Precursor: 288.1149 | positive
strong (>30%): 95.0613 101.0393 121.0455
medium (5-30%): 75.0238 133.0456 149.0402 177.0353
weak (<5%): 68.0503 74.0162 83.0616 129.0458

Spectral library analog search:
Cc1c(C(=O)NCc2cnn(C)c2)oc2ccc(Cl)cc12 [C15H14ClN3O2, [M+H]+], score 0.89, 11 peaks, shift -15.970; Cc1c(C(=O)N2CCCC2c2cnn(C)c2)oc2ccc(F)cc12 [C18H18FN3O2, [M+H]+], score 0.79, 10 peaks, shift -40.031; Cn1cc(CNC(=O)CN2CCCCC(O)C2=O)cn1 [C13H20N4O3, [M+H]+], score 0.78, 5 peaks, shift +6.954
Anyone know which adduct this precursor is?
[M+H]+
Which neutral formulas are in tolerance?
C16H18NO2P (+0.4 ppm), C15H14FN3O2 (+2.2 ppm), C8H22N3O4PS (+2.6 ppm), C7H21N5O3S2 (-3.3 ppm); 30 CHNOPSFCl formulas within 10 ppm
Which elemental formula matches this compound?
C15H14FN3O2
Calculated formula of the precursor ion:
C15H15FN3O2+
Structure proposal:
Cc1c(C(=O)NCc2cnn(C)c2)oc2c(F)cccc12
Name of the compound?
7-fluoro-3-methyl-N-[(1-methyl-1H-pyrazol-4-yl)methyl]-1-benzofuran-2-carboxamide
Instrument:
Bruker timsTOF Pro 2
Energy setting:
60 eV
Collision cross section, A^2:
175.6
